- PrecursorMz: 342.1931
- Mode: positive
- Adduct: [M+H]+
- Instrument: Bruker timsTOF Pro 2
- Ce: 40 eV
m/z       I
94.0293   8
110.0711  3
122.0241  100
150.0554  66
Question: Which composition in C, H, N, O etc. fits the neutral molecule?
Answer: C18H23N5O2
Question: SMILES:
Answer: CCOc1ccc(C(=O)N2CCC(Nc3ccc(C)nn3)CC2)cn1
